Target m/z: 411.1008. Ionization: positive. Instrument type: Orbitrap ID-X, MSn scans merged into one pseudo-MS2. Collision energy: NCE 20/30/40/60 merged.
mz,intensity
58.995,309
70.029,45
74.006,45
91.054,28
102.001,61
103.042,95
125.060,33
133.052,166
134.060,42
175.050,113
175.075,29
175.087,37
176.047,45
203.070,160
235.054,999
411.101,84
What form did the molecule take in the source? [M+H]+. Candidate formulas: C21H18N2O5S (-0.3 ppm), C11H23ClN2O12 (-1.0 ppm), C9H18F4N8O2S2 (+1.2 ppm), C24H17F3OS (-4.1 ppm); 124 CHNOPSFCl formulas within 5 ppm. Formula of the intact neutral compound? C21H18N2O5S. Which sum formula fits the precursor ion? C21H19N2O5S+. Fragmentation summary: 235.054 C11H11N2O2S+; 203.070 C12H11O3+; 58.995 C2H3S+. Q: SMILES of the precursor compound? COc1cccc(-c2nnc(SCCOc3ccc4c(C)cc(=O)oc4c3)o2)c1.
